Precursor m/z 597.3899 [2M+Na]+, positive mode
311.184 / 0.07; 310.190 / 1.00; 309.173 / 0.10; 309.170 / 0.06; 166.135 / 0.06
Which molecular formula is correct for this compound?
C17H25N3O
What's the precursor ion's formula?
C34H50N6NaO2+
Total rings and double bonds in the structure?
7
What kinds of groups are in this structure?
amide; imidazole
Compound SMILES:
O=C(NCCCn1ccnc1)C12CC3CC(CC(C3)C1)C2
Which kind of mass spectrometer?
Bruker timsTOF Pro 2
Collision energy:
stepped 20/40/60 eV
CCS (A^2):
242.1
